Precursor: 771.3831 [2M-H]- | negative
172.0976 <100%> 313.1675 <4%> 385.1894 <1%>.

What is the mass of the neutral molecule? 386.1954
Formula: C20H26N4O4
Does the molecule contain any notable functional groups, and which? carboxylic acid, amide, benzene ring
Write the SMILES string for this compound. Cc1ccc(-n2nnc(CC(=O)N(CCC(=O)O)C3CCOCC3)c2C)cc1
Instrument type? Bruker timsTOF Pro 2
Which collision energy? 60 eV
Collision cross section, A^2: 267.7
